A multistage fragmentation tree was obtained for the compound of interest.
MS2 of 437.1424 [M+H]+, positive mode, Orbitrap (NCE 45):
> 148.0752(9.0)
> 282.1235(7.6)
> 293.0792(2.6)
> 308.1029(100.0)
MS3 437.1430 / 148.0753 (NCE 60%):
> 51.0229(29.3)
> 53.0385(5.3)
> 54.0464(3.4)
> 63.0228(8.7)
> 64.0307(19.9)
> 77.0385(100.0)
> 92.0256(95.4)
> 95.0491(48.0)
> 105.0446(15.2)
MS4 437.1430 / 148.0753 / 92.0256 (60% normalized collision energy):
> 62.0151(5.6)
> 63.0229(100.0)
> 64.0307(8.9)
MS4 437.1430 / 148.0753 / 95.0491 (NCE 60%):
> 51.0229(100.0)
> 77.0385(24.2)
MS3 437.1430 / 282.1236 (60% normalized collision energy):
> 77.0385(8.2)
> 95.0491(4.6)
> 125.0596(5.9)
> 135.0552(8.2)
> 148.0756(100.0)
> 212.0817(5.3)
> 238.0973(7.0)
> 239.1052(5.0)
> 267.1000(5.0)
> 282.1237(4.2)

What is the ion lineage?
C23H19F2N4O3+, minus C7H3F2NO gives C16H16N3O2+
{"formula": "C23H18F2N4O3", "name": "1-(2,5-Difluorophenyl)-3-(3-(4-methoxyphenyl)-2-methyl-4-oxo-3,4-dihydroquinazolin-6-yl)urea", "smiles": "COc1ccc(-n2c(C)nc3ccc(NC(=O)Nc4cc(F)ccc4F)cc3c2=O)cc1"}
